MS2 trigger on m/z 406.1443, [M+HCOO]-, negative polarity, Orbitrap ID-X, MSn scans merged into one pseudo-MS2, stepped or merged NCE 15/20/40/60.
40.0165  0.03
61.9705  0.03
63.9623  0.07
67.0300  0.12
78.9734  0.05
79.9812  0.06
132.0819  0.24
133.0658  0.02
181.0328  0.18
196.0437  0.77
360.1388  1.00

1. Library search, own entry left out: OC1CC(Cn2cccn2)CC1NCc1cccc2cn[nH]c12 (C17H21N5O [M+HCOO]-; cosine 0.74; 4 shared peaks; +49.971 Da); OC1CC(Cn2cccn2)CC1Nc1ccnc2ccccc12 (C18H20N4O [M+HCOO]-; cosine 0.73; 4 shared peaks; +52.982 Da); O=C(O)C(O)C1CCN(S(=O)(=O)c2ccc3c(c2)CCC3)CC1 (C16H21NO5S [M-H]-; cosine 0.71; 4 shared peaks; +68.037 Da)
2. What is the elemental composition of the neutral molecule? C18H23N3O3S
3. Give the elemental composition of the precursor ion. C19H24N3O5S-
4. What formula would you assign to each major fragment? 360.1388 C18H22N3O3S-; 196.0437 C9H10NO2S-; 132.0819 C9H10N-
5. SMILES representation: O=S(=O)(NC1CC(Cn2cccn2)CC1O)c1cccc(C2CC2)c1
